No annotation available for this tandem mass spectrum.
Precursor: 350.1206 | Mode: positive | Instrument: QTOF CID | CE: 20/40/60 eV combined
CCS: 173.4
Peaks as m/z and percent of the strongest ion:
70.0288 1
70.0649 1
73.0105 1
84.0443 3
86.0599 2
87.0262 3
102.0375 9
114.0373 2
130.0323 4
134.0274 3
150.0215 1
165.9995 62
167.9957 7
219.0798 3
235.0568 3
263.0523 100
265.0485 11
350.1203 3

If [M+H]+ is correct, the neutral compound is 350.1206 - 1.0073 = 349.1133 Da.
Neutral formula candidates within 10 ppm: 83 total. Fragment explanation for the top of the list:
C11H17F2N7O2S +0.2 ppm, 90%
C13H23N3O4S2 +0.9 ppm, 91%
C8H24ClN7O2S2 +3.4 ppm, 87%
C14H16FN7OS +3.5 ppm, 90%
C13H23N3O4S2 explains the most fragment signal, so it is taken as the formula (+0.9 ppm, 4 rings plus double bonds).
Fragment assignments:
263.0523 C9H15N2O3S2+, loss of morpholine (C4H9NO)
235.0568 C8H15N2O2S2+, loss of C5H9NO2
219.0798 C8H15N2O3S+, loss of C5H9NOS
130.0323 C5H8NOS+, loss of C8H16N2O3S
102.0375 C4H8NS+, loss of C9H16N2O4S
87.0262 C4H7S+, loss of C9H17N3O4S
Which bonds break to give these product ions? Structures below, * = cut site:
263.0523 *S(=O)(=O)N1CCCC1C(=O)N1CCSCC1
219.0798 *C1CCCN1S(=O)(=O)N1CCOCC1
130.0323 *C(=O)N1CCSCC1
102.0375 *N1CCSCC1
Match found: C13H23N3O4S2 / O=C(C1CCCN1S(=O)(=O)N1CCOCC1)N1CCSCC1
